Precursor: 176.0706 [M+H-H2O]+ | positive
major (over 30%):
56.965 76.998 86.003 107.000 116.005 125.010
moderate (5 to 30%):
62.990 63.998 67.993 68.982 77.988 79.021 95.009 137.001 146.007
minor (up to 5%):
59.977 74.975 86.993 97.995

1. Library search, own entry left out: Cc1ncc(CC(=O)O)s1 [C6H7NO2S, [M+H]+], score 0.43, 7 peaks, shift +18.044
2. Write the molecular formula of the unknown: C10H11NO3
3. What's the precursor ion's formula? C10H10NO2+
4. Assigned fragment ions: 107.000 C5HNO2+
5. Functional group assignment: carboxylic acid; pyridine
6. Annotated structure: Cc1cc(=O)c(C(=O)O)cn1C1CC1
7. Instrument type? Orbitrap ID-X, MSn scans merged into one pseudo-MS2
8. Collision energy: NCE 15/20/40/60 merged
